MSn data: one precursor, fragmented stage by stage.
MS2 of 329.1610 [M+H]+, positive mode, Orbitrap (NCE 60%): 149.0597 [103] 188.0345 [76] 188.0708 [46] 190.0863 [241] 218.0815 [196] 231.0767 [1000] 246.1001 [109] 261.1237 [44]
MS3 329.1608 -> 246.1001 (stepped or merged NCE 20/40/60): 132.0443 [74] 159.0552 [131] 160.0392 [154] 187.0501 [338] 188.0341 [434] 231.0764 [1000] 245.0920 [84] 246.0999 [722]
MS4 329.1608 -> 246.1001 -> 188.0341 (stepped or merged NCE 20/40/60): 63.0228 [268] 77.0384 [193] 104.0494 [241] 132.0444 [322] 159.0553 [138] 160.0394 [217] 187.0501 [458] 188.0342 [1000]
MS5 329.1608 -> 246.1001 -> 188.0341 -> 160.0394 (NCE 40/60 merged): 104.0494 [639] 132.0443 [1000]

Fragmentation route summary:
C17H21N4O3+ -(C4H7N2)-> C13H14N2O3+
Formula: C17H20N4O3
Smiles: COc1ccc(OC)c2c1cc(C(=O)NCCn1ccnc1)n2C
